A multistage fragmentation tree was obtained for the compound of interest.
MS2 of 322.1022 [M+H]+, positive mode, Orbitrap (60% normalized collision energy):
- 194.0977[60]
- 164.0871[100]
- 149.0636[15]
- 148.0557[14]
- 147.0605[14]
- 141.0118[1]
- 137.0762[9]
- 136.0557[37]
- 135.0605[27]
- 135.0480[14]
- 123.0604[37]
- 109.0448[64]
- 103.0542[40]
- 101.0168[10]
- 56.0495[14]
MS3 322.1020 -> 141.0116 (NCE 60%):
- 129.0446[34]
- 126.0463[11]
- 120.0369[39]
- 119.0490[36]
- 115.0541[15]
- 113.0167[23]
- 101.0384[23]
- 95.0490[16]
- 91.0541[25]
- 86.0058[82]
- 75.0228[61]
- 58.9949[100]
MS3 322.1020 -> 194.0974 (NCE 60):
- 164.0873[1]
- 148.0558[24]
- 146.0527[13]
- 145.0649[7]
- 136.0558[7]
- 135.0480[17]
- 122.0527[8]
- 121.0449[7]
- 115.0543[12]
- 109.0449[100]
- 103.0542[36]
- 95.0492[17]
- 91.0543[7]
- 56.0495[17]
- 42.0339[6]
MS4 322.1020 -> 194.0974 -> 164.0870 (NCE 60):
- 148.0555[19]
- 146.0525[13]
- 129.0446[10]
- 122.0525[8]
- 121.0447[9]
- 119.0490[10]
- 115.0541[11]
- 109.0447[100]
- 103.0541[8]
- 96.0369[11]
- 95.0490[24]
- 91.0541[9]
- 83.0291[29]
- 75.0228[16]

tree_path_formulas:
C15H17FN3O2S+ -(C10H12FNO)-> C5H5N2OS+
C15H17FN3O2S+ -(C4H4N2OS)-> C11H13FNO+ -(CH2O)-> C10H11FN+
{"formula": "C15H16FN3O2S", "smiles": "O=C(CN1CCOC(c2cccc(F)c2)C1)Nc1nccs1"}
